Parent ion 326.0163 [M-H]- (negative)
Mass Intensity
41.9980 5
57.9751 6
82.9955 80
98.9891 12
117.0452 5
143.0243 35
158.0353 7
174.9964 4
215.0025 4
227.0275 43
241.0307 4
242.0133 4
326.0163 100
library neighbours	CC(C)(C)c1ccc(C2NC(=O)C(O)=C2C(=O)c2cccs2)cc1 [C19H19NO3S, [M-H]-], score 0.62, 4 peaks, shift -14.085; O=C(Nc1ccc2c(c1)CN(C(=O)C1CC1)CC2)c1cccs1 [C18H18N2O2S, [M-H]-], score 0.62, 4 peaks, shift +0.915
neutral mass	327.0249
formula	C14H9N5OS2
fragments	242.0133 C10H4N5OS-, 82.9955 C4H3S-, 41.9980 CNO-
groups	amide, benzene ring, thiophene
smiles	C(=O)(Nc1ccc(-c2nn3cnnc3s2)cc1)c1cccs1
instrument	Orbitrap ID-X
collision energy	merged NCE 20/45/60
